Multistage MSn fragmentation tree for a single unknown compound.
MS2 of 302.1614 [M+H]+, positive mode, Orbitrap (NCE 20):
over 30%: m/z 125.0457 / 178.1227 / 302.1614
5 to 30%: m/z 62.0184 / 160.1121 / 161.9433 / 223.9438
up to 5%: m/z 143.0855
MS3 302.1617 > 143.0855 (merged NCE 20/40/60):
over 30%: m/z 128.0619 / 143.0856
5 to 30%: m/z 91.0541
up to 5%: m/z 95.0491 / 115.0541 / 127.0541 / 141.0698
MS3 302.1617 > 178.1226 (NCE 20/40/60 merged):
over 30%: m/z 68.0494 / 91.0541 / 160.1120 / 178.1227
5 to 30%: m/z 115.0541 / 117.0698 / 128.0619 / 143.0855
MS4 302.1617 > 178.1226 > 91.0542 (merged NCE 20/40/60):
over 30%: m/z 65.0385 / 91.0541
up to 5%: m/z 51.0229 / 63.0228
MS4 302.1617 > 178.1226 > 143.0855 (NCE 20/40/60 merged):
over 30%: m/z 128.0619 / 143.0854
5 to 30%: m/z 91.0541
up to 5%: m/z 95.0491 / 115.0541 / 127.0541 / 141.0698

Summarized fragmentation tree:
C15H20N5O2+ -(C4H9N5O2)-> C11H11+
C15H20N5O2+ -(C4H4N4O)-> C11H16NO+ -(C4H9NO)-> C7H7+
C15H20N5O2+ -(C4H4N4O)-> C11H16NO+ -(H5NO)-> C11H11+
FORMULA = C15H19N5O2
SMILES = C(=O)(Nc1cnnn1C)N1CC(O)C(Cc2ccccc2)C1
NAME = rac-(3R,4S)-3-benzyl-4-hydroxy-N-(1-methyl-1H-1,2,3-triazol-5-yl)pyrrolidine-1-carboxamide
